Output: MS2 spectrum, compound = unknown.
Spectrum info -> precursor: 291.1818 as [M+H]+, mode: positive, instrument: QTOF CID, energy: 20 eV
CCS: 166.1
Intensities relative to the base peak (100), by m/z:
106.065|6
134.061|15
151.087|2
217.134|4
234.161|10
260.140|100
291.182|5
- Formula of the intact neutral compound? C15H22N4O2
- Assigned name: 1-[1-(3,5-dimethylpyridine-2-carbonyl)piperidin-4-yl]-3-methylurea
- SMILES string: CNC(=O)NC1CCN(C(=O)c2ncc(C)cc2C)CC1
